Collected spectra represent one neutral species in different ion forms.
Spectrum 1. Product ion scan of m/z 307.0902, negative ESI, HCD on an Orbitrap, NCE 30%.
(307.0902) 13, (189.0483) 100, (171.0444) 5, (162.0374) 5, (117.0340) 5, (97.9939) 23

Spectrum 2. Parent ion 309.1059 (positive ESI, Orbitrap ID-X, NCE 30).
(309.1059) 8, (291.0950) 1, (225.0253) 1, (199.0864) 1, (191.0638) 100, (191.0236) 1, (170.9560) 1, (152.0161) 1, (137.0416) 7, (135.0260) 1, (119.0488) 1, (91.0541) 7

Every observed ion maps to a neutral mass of 308.0975 from 307.0902 as [M-H]-, 308.0986 from 309.1059 as [M+H]+.
From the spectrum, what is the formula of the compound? C18H16N2OS
Major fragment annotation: from the [M+H]+ precursor, 191.0638 C10H11N2S+, 91.0541 C7H7+
Canonical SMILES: O=C(Cc1ccccc1)Nc1ncc(Cc2ccccc2)s1
